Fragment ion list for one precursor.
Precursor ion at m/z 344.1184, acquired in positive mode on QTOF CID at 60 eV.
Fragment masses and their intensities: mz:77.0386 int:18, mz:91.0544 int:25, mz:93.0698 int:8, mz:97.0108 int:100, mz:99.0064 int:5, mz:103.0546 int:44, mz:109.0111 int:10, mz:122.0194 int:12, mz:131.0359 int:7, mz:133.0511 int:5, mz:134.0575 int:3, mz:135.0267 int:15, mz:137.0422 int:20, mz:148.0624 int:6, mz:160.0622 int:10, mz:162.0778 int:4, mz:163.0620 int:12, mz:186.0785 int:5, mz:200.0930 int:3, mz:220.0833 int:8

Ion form [M+H]+; neutral M computed as 344.1184 - 1.0073 = 343.1111.
Q: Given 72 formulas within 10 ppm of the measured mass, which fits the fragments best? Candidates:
C13H18FN5O3S -0.9 ppm, 94%
C14H22N3O3PS -2.4 ppm, 78%
C16H17N5O2S +2.4 ppm, 92%
C11H18ClN9S +4.9 ppm, 87%
C11H17F4N5OS +6.2 ppm, 75%
Equal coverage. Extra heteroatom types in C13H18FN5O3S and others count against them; C16H17N5O2S stands (+2.4 ppm, RDBE 11).
Diagnostic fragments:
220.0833 C9H10N5O2+, loss of C7H8S
163.0620 C7H7N4O+, loss of C9H11NOS
160.0622 C7H6N5+, loss of C9H12O2S
137.0422 C8H9S+, loss of C8H9N5O2
135.0267 C8H7S+, loss of C8H11N5O2
131.0359 C6H3N4+, loss of C10H15NO2S
122.0194 C7H6S+, loss of C9H12N5O2
109.0111 C6H5S+, loss of C10H13N5O2
97.0108 C5H5S+, loss of C11H13N5O2
The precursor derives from methyl 2-{4-[2-(thiophen-3-yl)pyrrolidin-1-yl]-1H-pyrazolo[3,4-d]pyrimidin-1-yl}acetate (C16H17N5O2S), SMILES n1cc2c(N3CCCC3c3ccsc3)ncnc2n1CC(=O)OC.
